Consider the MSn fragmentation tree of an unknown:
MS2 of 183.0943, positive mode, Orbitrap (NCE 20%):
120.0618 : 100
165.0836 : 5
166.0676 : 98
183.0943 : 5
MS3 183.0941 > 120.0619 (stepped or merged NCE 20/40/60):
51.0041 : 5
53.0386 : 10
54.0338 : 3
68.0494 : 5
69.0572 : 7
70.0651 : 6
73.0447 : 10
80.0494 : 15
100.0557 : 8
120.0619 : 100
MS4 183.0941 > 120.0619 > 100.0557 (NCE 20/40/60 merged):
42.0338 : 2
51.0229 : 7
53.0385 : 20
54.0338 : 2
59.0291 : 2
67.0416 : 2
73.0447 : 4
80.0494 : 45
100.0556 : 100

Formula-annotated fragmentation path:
C6H13F2N2O2+ -(CH5NO2)-> C5H8F2N+ -(FH)-> C5H7FN+
{"adduct": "[M+H]+", "formula": "C6H12F2N2O2", "class": "Amino acids, peptides, and analogues", "name": "Eflornithine", "smiles": "NCCCC(N)(C(=O)O)C(F)F"}
